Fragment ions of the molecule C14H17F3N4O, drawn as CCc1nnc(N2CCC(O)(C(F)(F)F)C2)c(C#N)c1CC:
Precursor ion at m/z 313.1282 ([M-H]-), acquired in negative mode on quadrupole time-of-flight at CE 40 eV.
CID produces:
243.126: 100 "C13H15N4O-"; 216.115: 71 "C12H14N3O-"; 214.086: 37; 188.120: 29 "C11H14N3-"; 185.047: 26; 130.041: 22 "C7H4N3-"; 159.043: 17; 215.130: 15 "C12H15N4-";
187.098: 11 "C10H11N4-"; 160.087: 9 "C9H10N3-"; 161.072: 8; 142.041: 8 "C8H4N3-"
CCS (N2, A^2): 167.9
